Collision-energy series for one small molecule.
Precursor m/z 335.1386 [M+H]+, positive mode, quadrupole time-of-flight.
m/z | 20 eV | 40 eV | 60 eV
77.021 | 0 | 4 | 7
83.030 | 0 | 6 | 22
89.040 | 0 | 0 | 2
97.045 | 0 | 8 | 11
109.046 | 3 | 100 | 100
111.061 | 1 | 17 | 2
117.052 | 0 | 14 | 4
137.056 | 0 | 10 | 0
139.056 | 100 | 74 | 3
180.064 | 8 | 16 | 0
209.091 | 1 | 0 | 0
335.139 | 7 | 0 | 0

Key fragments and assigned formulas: 180.064 C7H9F3NO+, 117.052 C6H7F2+. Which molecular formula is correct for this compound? C15H18F4N2O2. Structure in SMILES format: O(C)c1ccc(F)cc1CNC(=O)N1CCCC(C(F)(F)F)C1.
